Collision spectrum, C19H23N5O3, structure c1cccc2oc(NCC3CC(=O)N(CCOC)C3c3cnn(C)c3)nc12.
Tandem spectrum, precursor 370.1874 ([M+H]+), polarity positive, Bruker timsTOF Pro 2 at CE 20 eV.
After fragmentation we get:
m=142.087;h=13 C7H12NO2+, m=147.056;h=15 C8H7N2O+
m=149.072;h=9 C8H9N2O+, m=154.087;h=54 C8H12NO2+
m=192.114;h=8 C10H14N3O+, m=204.114;h=16 C11H14N3O+
m=224.140;h=55 C11H18N3O2+, m=236.140;h=32 C12H18N3O2+
m=295.119;h=30 C16H15N4O2+, m=370.188;h=100 C19H24N5O3+
CCS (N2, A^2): 188.3
